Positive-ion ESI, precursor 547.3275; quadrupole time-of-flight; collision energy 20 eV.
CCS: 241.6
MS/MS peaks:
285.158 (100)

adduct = [2M+Na]+
formula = C15H22N2O2
